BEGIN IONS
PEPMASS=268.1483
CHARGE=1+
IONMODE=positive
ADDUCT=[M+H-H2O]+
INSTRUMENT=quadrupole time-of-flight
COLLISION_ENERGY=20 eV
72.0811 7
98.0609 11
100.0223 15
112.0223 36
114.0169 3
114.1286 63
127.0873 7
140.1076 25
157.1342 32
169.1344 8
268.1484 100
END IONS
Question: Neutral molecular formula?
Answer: C13H23N3O2S
Question: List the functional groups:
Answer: alcohol, urea, thiazole
Question: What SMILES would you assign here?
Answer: Cc1ncc(CNC(=O)N(CC(C)(C)O)C(C)C)s1
